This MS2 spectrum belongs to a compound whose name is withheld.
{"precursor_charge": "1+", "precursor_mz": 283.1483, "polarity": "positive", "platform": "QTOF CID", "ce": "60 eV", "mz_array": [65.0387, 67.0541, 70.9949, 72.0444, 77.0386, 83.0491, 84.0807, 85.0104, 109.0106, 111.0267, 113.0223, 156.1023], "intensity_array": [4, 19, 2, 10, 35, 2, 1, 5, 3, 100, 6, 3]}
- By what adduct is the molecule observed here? [M+H]+
- Annotate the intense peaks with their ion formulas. 111.0267 C6H7S+, 85.0104 C4H5S+, 77.0386 C6H5+, 72.0444 C3H6NO+, 67.0541 C5H7+
- Note: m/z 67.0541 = C5H7+
- From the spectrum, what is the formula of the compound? C14H22N2O2S
- Proposed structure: O=C(C1CCC(CNC(C)c2cccs2)O1)N(C)C
